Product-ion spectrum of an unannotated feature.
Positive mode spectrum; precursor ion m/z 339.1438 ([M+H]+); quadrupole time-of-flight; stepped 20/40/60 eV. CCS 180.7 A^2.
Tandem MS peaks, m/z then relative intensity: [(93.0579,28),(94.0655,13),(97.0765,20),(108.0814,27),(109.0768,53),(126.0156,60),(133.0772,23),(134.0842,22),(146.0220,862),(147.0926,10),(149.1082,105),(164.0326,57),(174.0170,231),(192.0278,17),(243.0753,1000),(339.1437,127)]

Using [M+H]+, the arithmetic 339.1438 - 1.0073 gives 338.1365 Da for M.
Of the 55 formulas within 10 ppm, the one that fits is C16H17F3N4O (+3.2 ppm, RDBE 9).
Taking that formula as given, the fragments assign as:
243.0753 C11H10F3N2O+, loss of C5H8N2
174.0170 C7H3F3NO+, loss of C9H15N3
146.0220 C6H3F3N+, loss of C10H15N3O
Product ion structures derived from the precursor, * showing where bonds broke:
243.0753 *C1CCCN1C(=O)c1ccc(C(F)(F)F)cn1
174.0170 *C(=O)c1ccc(C(F)(F)F)cn1
146.0220 *c1ccc(C(F)(F)F)cn1
Output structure Cc1n[nH]c(C)c1C1CCCN1C(=O)c1ccc(C(F)(F)F)cn1, formula C16H17F3N4O.
